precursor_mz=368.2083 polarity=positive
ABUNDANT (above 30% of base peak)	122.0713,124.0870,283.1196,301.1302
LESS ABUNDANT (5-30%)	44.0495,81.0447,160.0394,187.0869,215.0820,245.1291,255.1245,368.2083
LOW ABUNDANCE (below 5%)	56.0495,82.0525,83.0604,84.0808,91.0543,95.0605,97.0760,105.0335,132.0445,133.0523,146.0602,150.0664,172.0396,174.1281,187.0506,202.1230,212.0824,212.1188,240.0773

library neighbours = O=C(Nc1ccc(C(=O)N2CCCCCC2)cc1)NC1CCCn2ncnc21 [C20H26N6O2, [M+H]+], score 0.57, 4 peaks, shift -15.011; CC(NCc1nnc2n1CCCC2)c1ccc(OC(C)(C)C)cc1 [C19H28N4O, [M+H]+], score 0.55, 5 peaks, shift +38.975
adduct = [M+H]+
formula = C20H25N5O2
fragments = 283.1196 C15H15N4O2+, 124.0870 C6H10N3+, 122.0713 C6H8N3+
groups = amide, urea, benzene ring, piperidine, imidazole
smiles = c1cc(C(=O)N2CCCCC2)ccc1CNC(=O)N1CCn2cncc2C1
instrument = Orbitrap ID-X
collision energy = NCE 45%
